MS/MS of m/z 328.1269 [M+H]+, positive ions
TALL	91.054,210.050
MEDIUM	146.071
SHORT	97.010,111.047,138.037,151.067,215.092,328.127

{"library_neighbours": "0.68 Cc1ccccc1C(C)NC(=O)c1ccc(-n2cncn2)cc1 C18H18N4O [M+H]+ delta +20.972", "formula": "C18H18FN3S", "fragments": "210.050 C9H9FN3S+, 91.054 C7H7+", "smiles": "Cc1nnc(SCCCc2ccccc2)n1-c1ccc(F)cc1", "instrument": "Orbitrap ID-X", "collision_energy": "NCE 45%"}
